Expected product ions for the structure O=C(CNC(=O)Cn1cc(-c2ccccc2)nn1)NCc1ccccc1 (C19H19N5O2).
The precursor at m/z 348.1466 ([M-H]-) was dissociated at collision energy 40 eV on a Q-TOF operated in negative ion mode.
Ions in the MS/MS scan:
DOMINANT (>30%): 116.050 [C8H6N-] 130.066 [C9H8N-] 144.057 [C8H6N3-] 161.072 [C9H9N2O-] 163.088 [C9H11N2O-] 173.072 [C10H9N2O-] 189.067 [C10H9N2O2-]. INTERMEDIATE (5-30%): 101.040 117.047 132.081 [C9H10N-] 157.076 [C10H9N2-] 171.057 [C10H7N2O-] 172.064 185.072 [C11H9N2O-] 187.088 [C11H11N2O-] 218.093.
